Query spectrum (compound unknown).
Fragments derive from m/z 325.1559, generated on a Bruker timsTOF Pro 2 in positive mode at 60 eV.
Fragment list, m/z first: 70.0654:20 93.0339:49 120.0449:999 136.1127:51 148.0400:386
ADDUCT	[M+H]+
PRECURSOR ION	C19H21N2O3+
FRAGMENTS	148.0400 C8H6NO2+; 136.1127 C9H14N+; 120.0449 C7H6NO+
FORMULA	C19H20N2O3
NAME	2-{2-[(2R,6S)-4-azatricyclo[5.2.1.0,2,6]dec-8-en-4-yl]-2-oxoethyl}-3,4-dihydro-2H-1,4-benzoxazin-3-one
SMILES	O=C1Nc2ccccc2OC1CC(=O)N1CC2C3C=CC(C3)C2C1
